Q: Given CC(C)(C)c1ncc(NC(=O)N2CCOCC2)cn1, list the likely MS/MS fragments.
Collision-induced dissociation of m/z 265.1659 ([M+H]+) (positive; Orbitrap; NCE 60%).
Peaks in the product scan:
TALL (> 30 %): 178.0972 [C9H12N3O+] 163.0736 [C8H9N3O+]
MEDIUM (5–30 %): 57.0696 [C4H9+] 122.0345 [C5H4N3O+] 148.0501 [C7H6N3O+] 162.0657 [C8H8N3O+] 137.0706 135.0424 [C6H5N3O+]
SHORT (≤ 5 %): 88.0753 [C4H10NO+] 151.0864
